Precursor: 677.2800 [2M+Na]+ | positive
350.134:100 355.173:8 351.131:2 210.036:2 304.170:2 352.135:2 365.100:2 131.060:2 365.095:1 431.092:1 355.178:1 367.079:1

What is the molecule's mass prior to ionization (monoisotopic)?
327.1444
Give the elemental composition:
C15H17N7O2
Parent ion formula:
C30H34N14NaO4+
Fragment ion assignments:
350.134 C15H17N7NaO2+
Report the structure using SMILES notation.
o1nc(C)c(C(C)NC(=O)Nc2cnn(-c3ncccn3)c2)c1C
Exam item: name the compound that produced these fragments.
1-[1-(3,5-dimethyl-1,2-oxazol-4-yl)ethyl]-3-[1-(pyrimidin-2-yl)-1H-pyrazol-4-yl]urea
MS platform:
Bruker timsTOF Pro 2
Collision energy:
40 eV
CCS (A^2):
251.4
